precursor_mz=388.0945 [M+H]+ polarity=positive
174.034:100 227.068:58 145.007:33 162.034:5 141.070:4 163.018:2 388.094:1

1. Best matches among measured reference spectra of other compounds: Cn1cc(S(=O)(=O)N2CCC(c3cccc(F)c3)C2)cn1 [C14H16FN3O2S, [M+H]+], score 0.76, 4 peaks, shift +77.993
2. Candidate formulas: C16H14ClF4N5 (-0.4 ppm), C16H16F3N3O3S (+2.0 ppm), C12H15FN7O5P (+4.1 ppm), C11H14ClF4N7O2 (+10.0 ppm); 163 CHNOPSFCl formulas within 10 ppm
3. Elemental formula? C16H16F3N3O3S
4. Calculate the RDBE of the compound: 9
5. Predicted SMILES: Cn1ccc(S(=O)(=O)N2CC=C(c3cccc(OC(F)(F)F)c3)CC2)n1
6. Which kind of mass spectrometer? Bruker timsTOF Pro 2
7. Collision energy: 20 eV
8. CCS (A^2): 264.9
